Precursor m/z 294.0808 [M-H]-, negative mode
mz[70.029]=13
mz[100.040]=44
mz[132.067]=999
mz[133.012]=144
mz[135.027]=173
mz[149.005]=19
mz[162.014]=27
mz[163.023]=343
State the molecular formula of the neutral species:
C14H17NO4S
Which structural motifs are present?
carboxylic acid, amide, methoxy, thioether, benzene ring
Structure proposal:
COCCN(CC(=O)O)C(=O)C1CSc2ccccc21
Which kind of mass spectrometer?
Bruker timsTOF Pro 2
Collision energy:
40 eV
Collision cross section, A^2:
170.3
